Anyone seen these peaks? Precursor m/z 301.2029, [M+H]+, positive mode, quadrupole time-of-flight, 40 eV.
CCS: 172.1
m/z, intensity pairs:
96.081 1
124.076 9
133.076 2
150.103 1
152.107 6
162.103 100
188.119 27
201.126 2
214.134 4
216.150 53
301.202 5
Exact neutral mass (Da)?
300.1950
Q: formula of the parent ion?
C17H25N4O+
Base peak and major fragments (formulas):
216.150 C13H18N3+, 188.119 C11H14N3+, 162.103 C9H12N3+, 152.107 C9H14NO+, 124.076 C7H10NO+
Propose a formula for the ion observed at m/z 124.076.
C7H10NO+
Neutral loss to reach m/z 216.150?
C4H7NO
Empirical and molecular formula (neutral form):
C17H24N4O
Note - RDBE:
8
What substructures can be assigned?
lactam; aniline nitrogen; piperidine; pyrimidine
Report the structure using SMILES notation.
O=C1CCCN1C1CCN(c2ncc3c(n2)CCCC3)CC1
